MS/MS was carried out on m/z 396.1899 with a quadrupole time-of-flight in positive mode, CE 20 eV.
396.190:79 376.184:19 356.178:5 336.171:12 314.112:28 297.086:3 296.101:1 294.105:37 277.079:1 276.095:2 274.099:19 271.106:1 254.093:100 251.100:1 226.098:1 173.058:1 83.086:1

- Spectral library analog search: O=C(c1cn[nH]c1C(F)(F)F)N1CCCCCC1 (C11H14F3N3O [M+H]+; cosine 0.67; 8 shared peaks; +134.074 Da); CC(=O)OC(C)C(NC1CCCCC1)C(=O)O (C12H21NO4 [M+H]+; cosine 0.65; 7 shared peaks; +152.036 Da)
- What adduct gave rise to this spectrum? [M+H]+
- Which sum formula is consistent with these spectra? C20H24F3N3O2
- Losses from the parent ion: FH (hydrogen fluoride) to 376.184
- SMILES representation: CC(Cc1nc(CC(=O)NC2CCCCC2)no1)c1cccc(C(F)(F)F)c1
